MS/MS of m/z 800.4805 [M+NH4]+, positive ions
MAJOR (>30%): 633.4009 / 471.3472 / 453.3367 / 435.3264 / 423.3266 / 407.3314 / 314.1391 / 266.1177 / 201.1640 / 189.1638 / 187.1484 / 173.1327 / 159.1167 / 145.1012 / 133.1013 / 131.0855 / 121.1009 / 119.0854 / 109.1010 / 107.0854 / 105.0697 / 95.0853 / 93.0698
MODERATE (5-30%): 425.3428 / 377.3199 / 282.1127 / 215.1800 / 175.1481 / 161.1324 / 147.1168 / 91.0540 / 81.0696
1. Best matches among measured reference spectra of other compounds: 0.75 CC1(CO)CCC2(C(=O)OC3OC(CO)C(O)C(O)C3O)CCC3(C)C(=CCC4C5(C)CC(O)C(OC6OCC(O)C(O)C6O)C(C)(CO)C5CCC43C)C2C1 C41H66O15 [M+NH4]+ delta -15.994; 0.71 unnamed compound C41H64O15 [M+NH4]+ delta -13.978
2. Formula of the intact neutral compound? C41H66O14
3. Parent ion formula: C41H70NO14+
4. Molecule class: Lipids and lipid-like molecules > Prenol lipids > Terpene glycosides
5. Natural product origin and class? Terpenoids > Triterpenoids
6. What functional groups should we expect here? ester, alcohol, glycoside
7. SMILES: CC1(C)CCC2(C(=O)OC3OC(CO)C(O)C(O)C3O)CCC3(C)C(=CCC4C5(C)CC(O)C(OC6OCC(O)C(O)C6O)C(C)(CO)C5CCC43C)C2C1
8. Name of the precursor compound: 3-Ara-28-Glc-Bayogenin
9. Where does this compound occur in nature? Medicago arabica
10. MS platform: Orbitrap ID-X, MSn scans merged into one pseudo-MS2
11. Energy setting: stepped or merged NCE 15/20/40/60
